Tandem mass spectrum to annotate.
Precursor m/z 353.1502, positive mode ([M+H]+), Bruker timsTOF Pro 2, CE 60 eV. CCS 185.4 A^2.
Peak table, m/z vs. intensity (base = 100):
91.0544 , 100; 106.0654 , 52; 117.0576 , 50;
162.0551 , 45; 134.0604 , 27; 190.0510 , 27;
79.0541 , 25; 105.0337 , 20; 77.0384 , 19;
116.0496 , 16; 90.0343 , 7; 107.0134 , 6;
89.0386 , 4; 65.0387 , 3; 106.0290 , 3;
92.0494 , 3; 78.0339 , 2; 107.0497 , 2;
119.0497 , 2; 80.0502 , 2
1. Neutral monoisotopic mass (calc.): 352.1423
2. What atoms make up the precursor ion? C20H21N2O4+
3. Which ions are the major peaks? 117.0576 C8H7N+; 106.0654 C7H8N+; 91.0544 C7H7+
4. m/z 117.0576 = C8H7N+
5. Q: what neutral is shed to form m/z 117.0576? C12H14NO4
6. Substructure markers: 105.0337 = benzoyl; 77.0384 = phenyl
7. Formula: C20H20N2O4
8. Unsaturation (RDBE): 12
9. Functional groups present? amide; carbamate; benzene ring
10. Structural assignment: C1CC1COc1ccccc1NC(=O)c1cccc(N2CCOC2=O)c1
